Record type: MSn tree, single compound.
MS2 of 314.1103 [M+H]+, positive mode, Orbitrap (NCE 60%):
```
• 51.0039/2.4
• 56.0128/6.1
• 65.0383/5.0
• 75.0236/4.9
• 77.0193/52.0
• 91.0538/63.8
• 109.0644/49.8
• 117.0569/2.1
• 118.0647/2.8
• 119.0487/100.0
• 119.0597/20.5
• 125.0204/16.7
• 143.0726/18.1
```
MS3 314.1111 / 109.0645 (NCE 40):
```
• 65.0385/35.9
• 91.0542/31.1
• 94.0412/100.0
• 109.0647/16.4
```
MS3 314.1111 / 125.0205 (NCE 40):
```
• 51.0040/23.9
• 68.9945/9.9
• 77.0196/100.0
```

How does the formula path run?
C14H15F3N3O2+, minus C10H11N3O gives C4H4F3O+
{"formula": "C14H14F3N3O2", "class": "Oxadiazoles", "name": "4,4,4-trifluoro-N-{[5-(3-methylphenyl)-1,2,4-oxadiazol-3-yl]methyl}butanamide", "smiles": "c1(-c2cccc(C)c2)nc(CNC(=O)CCC(F)(F)F)no1"}
